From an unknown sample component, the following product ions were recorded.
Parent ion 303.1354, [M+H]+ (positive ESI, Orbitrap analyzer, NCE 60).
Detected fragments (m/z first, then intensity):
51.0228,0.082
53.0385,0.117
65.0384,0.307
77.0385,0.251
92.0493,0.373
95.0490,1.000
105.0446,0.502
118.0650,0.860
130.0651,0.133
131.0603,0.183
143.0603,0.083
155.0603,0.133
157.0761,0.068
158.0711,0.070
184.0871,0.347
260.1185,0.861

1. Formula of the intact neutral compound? C17H14N6
2. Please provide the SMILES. c1cccc(-n2ncc(-c3nnnn3-c3ccccc3)c2C)c1
